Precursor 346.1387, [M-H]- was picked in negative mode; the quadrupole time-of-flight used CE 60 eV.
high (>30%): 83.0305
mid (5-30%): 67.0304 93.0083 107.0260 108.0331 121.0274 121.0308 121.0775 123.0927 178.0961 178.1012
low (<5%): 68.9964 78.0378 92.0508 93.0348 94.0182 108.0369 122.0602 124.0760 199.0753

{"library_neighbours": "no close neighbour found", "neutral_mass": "347.1457", "formula": "C15H20F3N3O3", "smiles": "CC(C)Cn1cc(C(=O)N2CC(C(=O)O)CC(C(F)(F)F)C2)cn1"}
